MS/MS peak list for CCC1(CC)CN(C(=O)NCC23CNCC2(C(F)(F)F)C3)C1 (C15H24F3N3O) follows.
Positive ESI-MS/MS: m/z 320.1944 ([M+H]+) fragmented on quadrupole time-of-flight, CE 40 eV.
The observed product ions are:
**30-100%** 164.069 [C7H9F3N+]	114.128 [C7H16N+]
**5-30%** 207.074 [C8H10F3N2O+]	157.135 [C8H17N2O+]	144.063	97.102 [C7H13+]	162.053 [C7H7F3N+]	140.107 [C8H14NO+]	112.112 [C7H14N+]
**0-5%** 97.044	84.081 [C5H10N+]	84.044 [C4H6NO+]	94.066	136.039 [C5H5F3N+]	98.096 [C6H12N+]	98.060	124.056 [C7H7FN+]	95.073 [C6H9N+]	115.036
Ion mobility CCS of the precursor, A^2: 173.0
